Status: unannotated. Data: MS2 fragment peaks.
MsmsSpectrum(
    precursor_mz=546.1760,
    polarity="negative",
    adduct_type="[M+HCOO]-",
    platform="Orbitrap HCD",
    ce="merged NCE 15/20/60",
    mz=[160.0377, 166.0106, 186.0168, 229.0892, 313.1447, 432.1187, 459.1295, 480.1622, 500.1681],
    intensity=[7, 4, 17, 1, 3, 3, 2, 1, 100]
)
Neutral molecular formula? C28H22F3N5O. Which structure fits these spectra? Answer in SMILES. Cc1ccc(C(=O)Nc2cccc(C(F)(F)F)c2)cc1-c1ccc2c(-c3cnn(C4CC4)c3)n[nH]c2c1. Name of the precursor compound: FGFR1/DDR2 inhibitor 1.
